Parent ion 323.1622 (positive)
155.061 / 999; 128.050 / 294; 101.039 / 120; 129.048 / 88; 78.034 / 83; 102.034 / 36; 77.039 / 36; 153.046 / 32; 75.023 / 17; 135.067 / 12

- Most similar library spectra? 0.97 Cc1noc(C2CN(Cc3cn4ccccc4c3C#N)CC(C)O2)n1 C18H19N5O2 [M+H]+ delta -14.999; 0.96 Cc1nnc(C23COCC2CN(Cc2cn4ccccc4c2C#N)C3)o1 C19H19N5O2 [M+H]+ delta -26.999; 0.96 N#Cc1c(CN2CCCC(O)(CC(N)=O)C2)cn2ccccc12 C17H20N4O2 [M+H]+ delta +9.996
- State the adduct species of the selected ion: [M+H]+
- Formulas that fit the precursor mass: C17H18N6O (+2.2 ppm), C21H22O3 (-6.1 ppm), C14H28ClN2O2P (-8.6 ppm); 39 CHNOPSFCl formulas within 10 ppm
- Provide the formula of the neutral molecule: C17H18N6O
- Which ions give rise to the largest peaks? 155.061 C10H7N2+, 153.046 C10H5N2+, 128.050 C9H6N+, 101.039 C8H5+, 78.034 C5H4N+
- Anyone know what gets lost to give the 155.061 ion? C7H12N4O
- Enter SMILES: COC1CC(c2ncn[nH]2)N(Cc2cn3ccccc3c2C#N)C1
- Which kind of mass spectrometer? Bruker timsTOF Pro 2
- Energy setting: 60 eV
- Collision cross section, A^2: 173.6
